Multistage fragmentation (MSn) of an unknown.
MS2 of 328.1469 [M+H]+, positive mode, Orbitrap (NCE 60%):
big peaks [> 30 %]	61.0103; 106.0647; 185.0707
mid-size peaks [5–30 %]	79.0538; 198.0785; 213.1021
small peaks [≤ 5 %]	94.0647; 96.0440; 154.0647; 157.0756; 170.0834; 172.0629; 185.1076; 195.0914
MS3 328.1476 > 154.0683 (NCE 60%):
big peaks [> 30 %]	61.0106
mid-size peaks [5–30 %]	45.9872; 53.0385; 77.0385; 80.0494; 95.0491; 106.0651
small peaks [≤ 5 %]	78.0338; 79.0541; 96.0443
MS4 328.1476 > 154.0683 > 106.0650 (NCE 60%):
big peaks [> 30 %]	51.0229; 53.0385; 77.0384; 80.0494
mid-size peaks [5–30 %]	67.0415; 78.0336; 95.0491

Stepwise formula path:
C18H22N3OS+ -(C10H10N2O)-> C8H12NS+ -(CH4S)-> C7H8N+
Question: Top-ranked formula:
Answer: C18H21N3OS
Question: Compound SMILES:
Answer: CSCCC(C(=O)Nc1ccc2c(ccn2C)c1)n1cccc1
